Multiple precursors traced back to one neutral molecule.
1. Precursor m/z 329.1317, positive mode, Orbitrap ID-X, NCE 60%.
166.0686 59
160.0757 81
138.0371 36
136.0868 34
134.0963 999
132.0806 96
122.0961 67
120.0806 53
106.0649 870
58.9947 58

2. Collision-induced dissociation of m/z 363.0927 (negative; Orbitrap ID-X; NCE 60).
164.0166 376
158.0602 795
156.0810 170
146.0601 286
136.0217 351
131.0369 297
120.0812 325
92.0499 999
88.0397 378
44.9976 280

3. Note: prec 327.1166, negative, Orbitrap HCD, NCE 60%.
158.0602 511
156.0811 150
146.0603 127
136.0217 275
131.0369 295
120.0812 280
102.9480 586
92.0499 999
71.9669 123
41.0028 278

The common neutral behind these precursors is 328.1244 from 329.1317 as [M+H]+; 328.1233 from 363.0927 as [M+Cl]-; 328.1239 from 327.1166 as [M-H]-.
formula: C18H20N2O2S
fragments: from the [M+Cl]- precursor, 164.0166 C8H6NOS-, 146.0601 C9H8NO-, 136.0217 C7H6NS-, 120.0812 C8H10N-, 92.0499 C6H6N-
smiles: c1(NC(=O)CSCC(=O)Nc2ccc(C)cc2C)ccccc1
